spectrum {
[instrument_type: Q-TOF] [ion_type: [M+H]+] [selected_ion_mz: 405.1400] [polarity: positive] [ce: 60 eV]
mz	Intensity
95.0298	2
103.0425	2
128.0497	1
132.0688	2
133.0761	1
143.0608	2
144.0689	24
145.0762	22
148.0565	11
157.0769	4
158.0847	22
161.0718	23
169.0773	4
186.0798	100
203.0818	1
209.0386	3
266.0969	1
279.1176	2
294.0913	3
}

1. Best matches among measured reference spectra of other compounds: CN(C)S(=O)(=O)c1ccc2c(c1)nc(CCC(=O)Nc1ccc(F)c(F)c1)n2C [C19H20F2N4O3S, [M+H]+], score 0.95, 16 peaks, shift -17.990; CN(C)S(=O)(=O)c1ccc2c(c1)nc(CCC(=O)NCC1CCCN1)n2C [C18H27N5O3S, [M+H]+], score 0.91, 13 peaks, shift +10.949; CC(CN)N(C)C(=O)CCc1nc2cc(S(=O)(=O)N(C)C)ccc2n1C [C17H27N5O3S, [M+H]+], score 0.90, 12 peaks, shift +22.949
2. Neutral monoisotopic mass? 404.1318
3. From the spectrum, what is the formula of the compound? C19H21FN4O3S
4. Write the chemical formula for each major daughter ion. 148.0565 C9H7FN+; 145.0762 C9H9N2+
5. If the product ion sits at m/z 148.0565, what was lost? C10H15N3O3S
6. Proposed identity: 3-[5-(dimethylsulfamoyl)-1-methyl-1H-1,3-benzodiazol-2-yl]-N-(4-fluorophenyl)propanamide
7. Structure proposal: c1cc(F)ccc1NC(=O)CCc1nc2cc(S(=O)(=O)N(C)C)ccc2n1C
